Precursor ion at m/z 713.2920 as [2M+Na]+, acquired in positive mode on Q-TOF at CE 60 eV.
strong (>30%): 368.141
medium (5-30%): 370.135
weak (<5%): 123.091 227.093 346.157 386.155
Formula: C18H23N3O2S
Smiles: C1CC(SC)CCN1C(=O)CCn1cnc2c(C)cccc2c1=O
Name: 8-methyl-3-{3-[4-(methylsulfanyl)piperidin-1-yl]-3-oxopropyl}-3,4-dihydroquinazolin-4-one
